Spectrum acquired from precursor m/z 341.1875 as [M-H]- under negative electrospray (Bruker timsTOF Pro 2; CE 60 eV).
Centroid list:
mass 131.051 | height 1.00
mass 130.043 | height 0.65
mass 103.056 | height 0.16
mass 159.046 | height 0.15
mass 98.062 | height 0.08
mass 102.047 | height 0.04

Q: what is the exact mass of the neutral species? 342.1943. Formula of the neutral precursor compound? C20H26N2O3. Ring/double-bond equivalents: 9. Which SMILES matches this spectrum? O=C(C1CCc2cccc(O)c21)N1CCC(N2CCCCC2=O)CC1.
